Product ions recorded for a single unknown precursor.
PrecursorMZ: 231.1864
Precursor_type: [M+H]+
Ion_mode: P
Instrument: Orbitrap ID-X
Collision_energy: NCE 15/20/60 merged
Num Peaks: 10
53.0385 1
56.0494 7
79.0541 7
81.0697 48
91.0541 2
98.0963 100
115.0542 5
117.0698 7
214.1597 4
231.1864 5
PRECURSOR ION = C15H23N2+
FORMULA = C15H22N2
RDBE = 6
GROUPS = primary amine, secondary amine, benzene ring
NAME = Iadademstat
SMILES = C1CC(N)CCC1NC1CC1c1ccccc1
